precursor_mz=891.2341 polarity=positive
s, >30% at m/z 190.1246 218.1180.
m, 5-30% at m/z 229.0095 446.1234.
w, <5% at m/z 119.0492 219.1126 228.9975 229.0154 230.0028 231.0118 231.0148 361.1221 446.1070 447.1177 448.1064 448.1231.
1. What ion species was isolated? [2M+H]+
2. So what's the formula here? C21H23N3O4S2
3. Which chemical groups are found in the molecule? amide, sulfone, benzene ring, thiazole
4. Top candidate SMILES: Cc1cccc(C(=O)NC(C(=O)Nc2nc3ccc(S(C)(=O)=O)cc3s2)C(C)C)c1
5. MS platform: Bruker timsTOF Pro 2
6. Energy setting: 40 eV
